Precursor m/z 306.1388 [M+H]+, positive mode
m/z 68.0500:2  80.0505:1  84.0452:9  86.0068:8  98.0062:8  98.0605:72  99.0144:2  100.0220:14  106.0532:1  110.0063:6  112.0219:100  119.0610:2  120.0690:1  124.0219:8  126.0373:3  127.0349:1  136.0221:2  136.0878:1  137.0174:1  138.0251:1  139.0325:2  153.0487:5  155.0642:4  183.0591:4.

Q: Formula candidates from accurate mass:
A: C14H19N5OS (+1.6 ppm), C8H21F2N5O3S (-5.9 ppm), C9H19F4N5S (+5.9 ppm), C16H17F2N3O (-8.0 ppm), C8H19ClF3N7 (-9.0 ppm); 27 CHNOPSFCl formulas within 10 ppm
Q: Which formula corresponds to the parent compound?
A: C14H19N5OS
Q: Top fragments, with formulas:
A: 112.0219 C5H6NS+; 100.0220 C4H6NS+; 98.0605 C5H8NO+
Q: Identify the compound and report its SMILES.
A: n1nc(C)n(C2CC2)c1CN1CCOC(c2nccs2)C1
Q: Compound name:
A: 4-[(4-cyclopropyl-5-methyl-4H-1,2,4-triazol-3-yl)methyl]-2-(1,3-thiazol-2-yl)morpholine
Q: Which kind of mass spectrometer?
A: Bruker timsTOF Pro 2
Q: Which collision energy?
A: 60 eV
Q: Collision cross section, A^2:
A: 166.9
